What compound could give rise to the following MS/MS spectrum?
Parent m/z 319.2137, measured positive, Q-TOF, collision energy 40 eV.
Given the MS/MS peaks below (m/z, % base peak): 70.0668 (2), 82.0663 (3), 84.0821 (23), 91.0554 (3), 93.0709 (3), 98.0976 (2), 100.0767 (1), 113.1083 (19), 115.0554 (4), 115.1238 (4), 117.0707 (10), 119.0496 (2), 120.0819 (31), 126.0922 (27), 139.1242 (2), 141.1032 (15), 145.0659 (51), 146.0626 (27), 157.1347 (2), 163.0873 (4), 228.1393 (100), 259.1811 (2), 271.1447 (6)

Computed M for [M+H]+: 319.2137 - 1.0073 = 318.2064
At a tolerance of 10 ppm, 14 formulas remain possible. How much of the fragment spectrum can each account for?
C14H27FN4O3 -0.9 ppm, 67%
C17H26N4O2 +2.7 ppm, 90%
C10H23FN10O +7.5 ppm, 69%
The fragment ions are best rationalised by C17H26N4O2 (delta +2.7 ppm, RDBE 7).
Breaking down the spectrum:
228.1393 C15H18NO+, loss of C2H9N3O
146.0626 C9H8NO+, loss of C8H19N3O
145.0659 C10H9O+, loss of C7H18N4O
126.0922 C7H12NO+, loss of C10H15N3O
120.0819 C8H10N+, loss of C9H17N3O2
Product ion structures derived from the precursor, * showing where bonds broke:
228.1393 *CC1CCCN1C(=O)CC(*)c1cccc(C)c1
146.0626 *C(=O)NC(*)c1cccc(C)c1
145.0659 *C(=O)CC(*)c1cccc(C)c1
126.0922 *CC(=O)N1CCCC1C*
The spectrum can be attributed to (3-{2-[(methylamino)methyl]pyrrolidin-1-yl}-1-(3-methylphenyl)-3-oxopropyl)urea, C17H26N4O2, CNCC1CCCN1C(=O)CC(NC(N)=O)c1cccc(C)c1.
